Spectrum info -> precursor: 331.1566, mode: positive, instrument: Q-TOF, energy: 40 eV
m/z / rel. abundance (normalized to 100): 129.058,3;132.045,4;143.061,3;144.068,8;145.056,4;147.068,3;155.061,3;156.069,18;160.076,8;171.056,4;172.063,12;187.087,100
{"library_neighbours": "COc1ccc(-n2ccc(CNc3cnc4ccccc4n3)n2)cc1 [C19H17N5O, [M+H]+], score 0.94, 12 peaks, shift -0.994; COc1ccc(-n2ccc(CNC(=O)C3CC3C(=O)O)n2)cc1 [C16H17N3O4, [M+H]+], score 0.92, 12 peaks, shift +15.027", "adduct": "[M+H]+", "neutral_mass": "330.1481", "formula": "C20H18N4O", "fragments": "187.087 C11H11N2O+; 172.063 C10H8N2O+; 156.069 C10H8N2+", "smiles": "COc1ccc(-n2ccc(CNc3ccc4ccccc4n3)n2)cc1"}
